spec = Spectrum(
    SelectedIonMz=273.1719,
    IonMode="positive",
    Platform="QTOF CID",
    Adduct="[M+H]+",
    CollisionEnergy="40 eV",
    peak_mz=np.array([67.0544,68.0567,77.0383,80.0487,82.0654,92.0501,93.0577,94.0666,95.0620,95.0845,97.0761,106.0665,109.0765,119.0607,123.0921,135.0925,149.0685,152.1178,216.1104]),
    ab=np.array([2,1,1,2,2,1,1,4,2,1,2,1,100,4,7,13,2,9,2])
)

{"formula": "C15H20N4O", "smiles": "C1Cc2c(cnn2C)CN(C(=O)CC2(C#N)CCC2)C1", "name": "1-(2-{1-methyl-1H,4H,5H,6H,7H,8H-pyrazolo[4,3-c]azepin-5-yl}-2-oxoethyl)cyclobutane-1-carbonitrile"}
